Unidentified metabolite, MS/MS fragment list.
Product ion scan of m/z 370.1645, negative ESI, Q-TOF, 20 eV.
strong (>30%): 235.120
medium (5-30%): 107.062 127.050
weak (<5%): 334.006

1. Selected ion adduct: [M+Cl]-
2. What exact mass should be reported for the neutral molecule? 335.1957
3. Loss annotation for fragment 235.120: C5H10ClNO
4. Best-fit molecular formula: C16H25N5O3
5. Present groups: amide, imide, tertiary amine, urea, pyridine
6. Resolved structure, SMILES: Cc1cccc(NC(=O)CN(C)CC(=O)NC(=O)NC(C)(C)C)n1
